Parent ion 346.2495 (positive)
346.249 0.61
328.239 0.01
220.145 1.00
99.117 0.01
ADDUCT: [M+H]+
CANDIDATE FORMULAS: C20H31N3O2 (+1.7 ppm), C19H36ClNO2 (-3.6 ppm), C15H31F4N3O (+5.5 ppm), C17H32F5N (-9.5 ppm); 15 CHNOPSFCl formulas within 10 ppm
FORMULA: C20H31N3O2
FRAGMENTS: 220.145 C12H18N3O+
GROUPS: amide; pyrrolidine
SMILES: CCCC(CCC)C(=O)N1CC2CCCC2(c2nnc(C3CC3)o2)C1
INSTRUMENT: Bruker timsTOF Pro 2
COLLISION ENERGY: 20 eV
CCS: 186.3
